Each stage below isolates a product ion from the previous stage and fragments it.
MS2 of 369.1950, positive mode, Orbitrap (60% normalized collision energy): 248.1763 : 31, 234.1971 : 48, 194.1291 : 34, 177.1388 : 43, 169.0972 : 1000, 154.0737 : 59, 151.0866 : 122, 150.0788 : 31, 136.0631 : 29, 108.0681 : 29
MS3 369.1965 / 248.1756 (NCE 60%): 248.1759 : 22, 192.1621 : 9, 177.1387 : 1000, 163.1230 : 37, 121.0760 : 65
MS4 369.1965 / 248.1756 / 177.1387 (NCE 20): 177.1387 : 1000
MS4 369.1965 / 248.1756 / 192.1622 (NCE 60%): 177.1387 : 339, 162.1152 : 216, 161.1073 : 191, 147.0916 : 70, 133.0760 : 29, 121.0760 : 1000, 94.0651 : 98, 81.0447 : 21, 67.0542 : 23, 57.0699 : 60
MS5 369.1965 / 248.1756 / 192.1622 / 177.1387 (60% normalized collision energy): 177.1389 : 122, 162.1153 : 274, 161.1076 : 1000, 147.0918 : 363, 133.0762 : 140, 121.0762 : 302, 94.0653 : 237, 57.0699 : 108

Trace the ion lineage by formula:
C17H29N4O3S+, minus C3H7NO2S gives C14H22N3O+
1. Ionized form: [M+H]+
2. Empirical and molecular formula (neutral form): C17H28N4O3S
3. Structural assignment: CN=S1(=O)CCC2(CC1)CN(C(=O)c1nc[nH]c1C(C)(C)C)CCO2
